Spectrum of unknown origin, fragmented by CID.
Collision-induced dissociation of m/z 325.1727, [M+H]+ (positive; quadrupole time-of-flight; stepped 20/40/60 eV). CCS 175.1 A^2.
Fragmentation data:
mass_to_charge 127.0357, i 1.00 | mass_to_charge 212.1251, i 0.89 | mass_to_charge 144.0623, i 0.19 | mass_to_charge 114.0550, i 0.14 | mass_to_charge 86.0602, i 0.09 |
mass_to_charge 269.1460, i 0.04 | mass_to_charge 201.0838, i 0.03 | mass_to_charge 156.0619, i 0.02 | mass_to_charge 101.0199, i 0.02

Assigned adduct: [M+H]+. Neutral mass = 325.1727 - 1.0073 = 324.1654 Da.
10 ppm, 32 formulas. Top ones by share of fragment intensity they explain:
C12H28N4O2S2 +0.2 ppm, 90%
C17H22F2N2O2 +1.5 ppm, 98%
C11H24N4O7 +2.9 ppm, 91%
C10H19F3N8O +6.3 ppm, 94%
C13H18F2N8 +9.8 ppm, 89%
Scoring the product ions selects C17H22F2N2O2 (mass error +1.5 ppm, RDBE 7).
Peak-by-peak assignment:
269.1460 C14H19F2N2O+, loss of C3H4O
212.1251 C12H16F2N+, loss of C5H7NO2
201.0838 C9H11F2N2O+, loss of C8H12O
144.0623 C7H8F2N+, loss of C10H15NO2
127.0357 C7H5F2+, loss of C10H18N2O2
114.0550 C5H8NO2+, loss of C12H15F2N
86.0602 C4H8NO+, loss of C13H15F2NO
Here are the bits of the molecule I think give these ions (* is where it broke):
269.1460 *NCC(=O)N(Cc1cc(F)ccc1F)C1CCCC1
212.1251 *N(Cc1cc(F)ccc1F)C1CCCC1
201.0838 *NCC(=O)N(*)Cc1cc(F)ccc1F
144.0623 *N(*)Cc1cc(F)ccc1F
Identified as CCC(=O)NCC(=O)N(Cc1cc(F)ccc1F)C1CCCC1 (molecular formula C17H22F2N2O2).
